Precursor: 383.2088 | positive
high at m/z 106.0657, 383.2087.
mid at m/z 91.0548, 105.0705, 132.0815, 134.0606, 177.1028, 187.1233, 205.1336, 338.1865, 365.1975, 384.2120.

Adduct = [M+H]+
Formula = C21H26N4O3
Smiles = NC(=O)C(c1ccccc1)N1CCN(C(C(N)=O)c2ccccc2)CC(O)C1
Instrument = Bruker timsTOF Pro 2
Collision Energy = 20/40/60 eV combined
Ccs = 187.4
